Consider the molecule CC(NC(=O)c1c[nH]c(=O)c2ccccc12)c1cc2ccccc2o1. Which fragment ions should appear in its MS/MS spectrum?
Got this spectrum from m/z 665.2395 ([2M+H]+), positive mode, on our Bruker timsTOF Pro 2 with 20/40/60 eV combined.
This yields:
      M/Z    Height
-------------------
  117.069         3
  145.065        68
  172.039         9
  189.066        17
  215.082         4
  333.124       100
